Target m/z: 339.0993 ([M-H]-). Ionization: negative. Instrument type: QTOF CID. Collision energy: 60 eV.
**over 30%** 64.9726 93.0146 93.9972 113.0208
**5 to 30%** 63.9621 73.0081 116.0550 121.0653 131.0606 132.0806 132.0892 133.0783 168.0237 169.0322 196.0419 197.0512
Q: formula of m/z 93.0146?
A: C6H2F-
Q: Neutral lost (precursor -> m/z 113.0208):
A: C10H14N2O2S
Q: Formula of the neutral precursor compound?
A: C16H18F2N2O2S
Q: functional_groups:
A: secondary amine, sulfonamide, benzene ring, aryl fluoride
Q: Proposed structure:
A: CNS(=O)(=O)c1cccc(C(C)NCc2ccc(F)c(F)c2)c1
Q: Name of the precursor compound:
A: 3-(1-{[(3,4-difluorophenyl)methyl]amino}ethyl)-N-methylbenzene-1-sulfonamide
